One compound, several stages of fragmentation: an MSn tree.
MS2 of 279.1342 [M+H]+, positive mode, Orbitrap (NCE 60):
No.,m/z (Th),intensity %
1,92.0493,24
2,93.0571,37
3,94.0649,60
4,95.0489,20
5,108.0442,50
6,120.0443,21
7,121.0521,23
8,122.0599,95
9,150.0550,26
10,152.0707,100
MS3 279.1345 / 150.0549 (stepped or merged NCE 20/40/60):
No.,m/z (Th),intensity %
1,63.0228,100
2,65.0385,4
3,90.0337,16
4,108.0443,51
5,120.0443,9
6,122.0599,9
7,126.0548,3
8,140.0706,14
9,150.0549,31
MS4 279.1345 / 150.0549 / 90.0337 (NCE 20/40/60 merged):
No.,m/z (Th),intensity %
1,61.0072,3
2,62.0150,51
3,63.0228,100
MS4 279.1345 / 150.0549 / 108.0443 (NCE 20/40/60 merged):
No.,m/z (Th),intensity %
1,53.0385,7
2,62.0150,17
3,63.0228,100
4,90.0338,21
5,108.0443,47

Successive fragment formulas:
C14H19N2O4+, minus C6H11NO2 gives C8H8NO2+, minus C2H4O2 gives C6H4N+
C14H19N2O4+, minus C6H11NO2 gives C8H8NO2+, minus C2H2O gives C6H6NO+
{"formula": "C14H18N2O4", "smiles": "c1(C(=O)N2CCCC(C(=O)O)C2)cncc(COC)c1"}
